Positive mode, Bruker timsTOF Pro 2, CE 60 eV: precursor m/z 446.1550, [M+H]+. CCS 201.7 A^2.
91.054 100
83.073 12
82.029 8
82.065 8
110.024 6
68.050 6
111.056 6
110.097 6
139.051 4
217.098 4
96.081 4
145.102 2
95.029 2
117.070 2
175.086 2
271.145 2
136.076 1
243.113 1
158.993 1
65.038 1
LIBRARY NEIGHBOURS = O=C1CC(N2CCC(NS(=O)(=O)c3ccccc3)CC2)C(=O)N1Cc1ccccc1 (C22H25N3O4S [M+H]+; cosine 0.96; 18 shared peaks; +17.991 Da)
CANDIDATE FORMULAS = C22H22ClF2N5O (-0.8 ppm), C22H24FN3O4S (+1.3 ppm), C14H23ClF3N7O4 (+5.6 ppm); 221 CHNOPSFCl formulas within 10 ppm
FORMULA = C22H24FN3O4S
PRECURSOR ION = C22H25FN3O4S+
FRAGMENTS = 111.056 C5H7N2O+; 110.097 C7H12N+; 110.024 C5H4NO2+; 91.054 C7H7+; 83.073 C5H9N+; 82.065 C5H8N+; 82.029 C4H4NO+; 68.050 C4H6N+
DIAGNOSTIC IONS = 91.054 = benzyl/tropylium
RDBE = 12
GROUPS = imide, tertiary amine, sulfonamide, benzene ring, piperidine, aryl fluoride
SMILES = O=C1CC(N2CCC(NS(=O)(=O)c3ccc(F)cc3)CC2)C(=O)N1Cc1ccccc1
